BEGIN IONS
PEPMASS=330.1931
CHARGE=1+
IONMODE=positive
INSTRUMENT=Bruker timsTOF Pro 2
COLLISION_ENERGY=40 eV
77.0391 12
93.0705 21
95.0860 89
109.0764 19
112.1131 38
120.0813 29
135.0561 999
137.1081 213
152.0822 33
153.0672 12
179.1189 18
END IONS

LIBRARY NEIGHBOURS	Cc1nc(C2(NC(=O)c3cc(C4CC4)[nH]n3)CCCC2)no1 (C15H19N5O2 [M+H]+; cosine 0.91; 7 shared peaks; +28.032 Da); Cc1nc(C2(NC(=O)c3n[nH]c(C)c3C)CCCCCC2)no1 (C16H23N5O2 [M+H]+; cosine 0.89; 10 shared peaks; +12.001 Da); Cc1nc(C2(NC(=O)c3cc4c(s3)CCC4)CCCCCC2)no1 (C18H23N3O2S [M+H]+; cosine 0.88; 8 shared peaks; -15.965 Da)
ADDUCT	[M+H]+
NEUTRAL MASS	329.1852
FORMULA	C17H23N5O2
SMILES	Cc1nc(C2(NC(=O)c3n[nH]c4c3CCC4)CCCCCC2)no1
NAME	N-[1-(5-methyl-1,2,4-oxadiazol-3-yl)cycloheptyl]-1H,4H,5H,6H-cyclopenta[c]pyrazole-3-carboxamide
